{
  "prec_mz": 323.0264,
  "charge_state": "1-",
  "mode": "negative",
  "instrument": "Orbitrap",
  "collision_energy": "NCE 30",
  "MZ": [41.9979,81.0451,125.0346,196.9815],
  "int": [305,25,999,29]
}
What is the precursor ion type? [M-H]-. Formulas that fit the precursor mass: C14H13ClN2O3S (+0.4 ppm), C10H3F3N8O2 (+1.8 ppm), C14H11Cl2FN4 (-2.5 ppm), C8H13F4N2O3PS (+5.0 ppm); 57 CHNOPSFCl formulas within 5 ppm. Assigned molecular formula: C14H13ClN2O3S. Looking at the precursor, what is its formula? C14H12ClN2O3S-. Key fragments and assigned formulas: 41.9979 CNO-. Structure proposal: COc1ccc2c(Cl)c(C(=O)NNC(=O)C3CC3)sc2c1. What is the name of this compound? 3-chloro-N'-(cyclopropylcarbonyl)-6-methoxy-1-benzothiophene-2-carbohydrazide.
